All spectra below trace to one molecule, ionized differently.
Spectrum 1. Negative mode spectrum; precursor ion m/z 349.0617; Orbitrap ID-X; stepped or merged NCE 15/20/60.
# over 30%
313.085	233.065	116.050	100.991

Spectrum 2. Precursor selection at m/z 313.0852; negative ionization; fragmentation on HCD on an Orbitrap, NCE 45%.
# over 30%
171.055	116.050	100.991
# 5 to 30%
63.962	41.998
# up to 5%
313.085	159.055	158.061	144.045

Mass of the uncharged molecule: 314.0923 from 349.0617 as [M+Cl]-; 314.0925 from 313.0852 as [M-H]-.
Formula: C16H15ClN4O. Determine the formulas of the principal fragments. from the [M+Cl]- precursor, 313.085 C16H14ClN4O-; 116.050 C8H6N-; 100.991 C3H2ClN2-. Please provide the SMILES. O=C(c1cc2ccccc2[nH]1)N1CC(Cn2cc(Cl)cn2)C1.
